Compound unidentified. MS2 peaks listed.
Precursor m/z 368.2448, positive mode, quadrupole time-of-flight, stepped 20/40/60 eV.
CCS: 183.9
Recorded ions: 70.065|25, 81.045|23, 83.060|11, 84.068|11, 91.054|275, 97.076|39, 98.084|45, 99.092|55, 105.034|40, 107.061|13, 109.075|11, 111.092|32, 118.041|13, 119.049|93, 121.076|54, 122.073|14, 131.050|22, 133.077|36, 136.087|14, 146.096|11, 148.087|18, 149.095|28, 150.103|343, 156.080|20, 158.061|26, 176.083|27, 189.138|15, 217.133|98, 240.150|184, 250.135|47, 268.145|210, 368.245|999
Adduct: [M+H]+
Formula: C21H29N5O
Smiles: CN1CCN(Cc2ccc(C(=O)N3CCCC(c4ccn[nH]4)C3)cc2)CC1
